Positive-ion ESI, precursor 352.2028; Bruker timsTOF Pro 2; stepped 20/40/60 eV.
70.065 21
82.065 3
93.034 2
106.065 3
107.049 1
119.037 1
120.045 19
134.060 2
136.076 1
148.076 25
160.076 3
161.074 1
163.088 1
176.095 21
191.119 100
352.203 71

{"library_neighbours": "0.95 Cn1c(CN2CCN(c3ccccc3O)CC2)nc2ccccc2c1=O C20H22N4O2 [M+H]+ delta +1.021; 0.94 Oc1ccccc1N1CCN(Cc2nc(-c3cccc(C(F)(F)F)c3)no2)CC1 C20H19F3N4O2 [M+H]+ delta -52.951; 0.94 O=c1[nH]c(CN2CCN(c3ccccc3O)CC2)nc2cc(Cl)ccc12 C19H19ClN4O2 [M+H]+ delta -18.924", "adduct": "[M+H]+", "candidate_formulas": "C19H30NO3P (-2.3 ppm), C21H25N3O2 (+2.4 ppm), C16H23F2N7 (-7.9 ppm), C14H30FN5S2 (+8.1 ppm), C11H29N9S2 (-9.1 ppm); 31 CHNOPSFCl formulas within 10 ppm", "formula": "C21H25N3O2", "smiles": "O=C(CN1CCN(c2ccccc2O)CC1)N1CCCc2ccccc21"}
